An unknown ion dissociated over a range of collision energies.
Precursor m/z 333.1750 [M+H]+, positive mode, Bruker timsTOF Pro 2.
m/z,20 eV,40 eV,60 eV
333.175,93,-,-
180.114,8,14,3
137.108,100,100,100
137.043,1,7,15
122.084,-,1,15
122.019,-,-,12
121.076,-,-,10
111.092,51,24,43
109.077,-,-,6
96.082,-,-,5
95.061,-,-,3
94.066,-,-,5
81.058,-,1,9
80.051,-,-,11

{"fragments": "180.114 C9H14N3O+, 137.108 C8H13N2+, 137.043 C8H9S+, 122.084 C7H10N2+, 122.019 C7H6S+, 121.076 C7H9N2+, 111.092 C6H11N2+, 80.051 C5H6N+", "formula": "C17H24N4OS", "name": "1-{[4-(methylsulfanyl)phenyl]methyl}-3-[1-(1,3,5-trimethyl-1H-pyrazol-4-yl)ethyl]urea", "smiles": "CSc1ccc(CNC(=O)NC(C)c2c(C)nn(C)c2C)cc1"}
